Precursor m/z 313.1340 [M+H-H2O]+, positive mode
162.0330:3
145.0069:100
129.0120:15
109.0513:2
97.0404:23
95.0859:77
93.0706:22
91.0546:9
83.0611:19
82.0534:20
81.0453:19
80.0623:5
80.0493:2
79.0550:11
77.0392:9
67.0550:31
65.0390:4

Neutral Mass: 330.1362
Formula: C13H22N4O4S
Fragments: 145.0069 C4H5N2O2S+, 97.0404 C4H5N2O+, 95.0859 C7H11+, 93.0706 C7H9+, 67.0550 C5H7+
Groups: amide, alcohol, sulfonamide, pyrazole
Smiles: Cn1cc(S(=O)(=O)NCC(=O)NCC2(O)CCCCC2)cn1
Instrument: Bruker timsTOF Pro 2
Collision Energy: 60 eV
Ccs: 177.7
